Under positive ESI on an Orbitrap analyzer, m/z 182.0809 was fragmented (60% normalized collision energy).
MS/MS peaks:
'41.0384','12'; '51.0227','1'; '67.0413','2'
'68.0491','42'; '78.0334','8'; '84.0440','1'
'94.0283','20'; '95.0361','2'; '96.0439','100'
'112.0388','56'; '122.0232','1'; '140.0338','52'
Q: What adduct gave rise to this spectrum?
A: [M+H]+
Q: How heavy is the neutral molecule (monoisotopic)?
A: 181.0739
Q: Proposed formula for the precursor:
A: C9H12NO3+
Q: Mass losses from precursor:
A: C3H6 (propene) to 140.0338, C4H8O2 (C4H8O2) to 94.0283
Q: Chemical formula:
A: C9H11NO3
Q: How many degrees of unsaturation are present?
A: 5
Q: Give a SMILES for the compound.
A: CC(C)Oc1cncc(C(=O)O)c1
Q: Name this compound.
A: 5-Isopropoxynicotinic acid
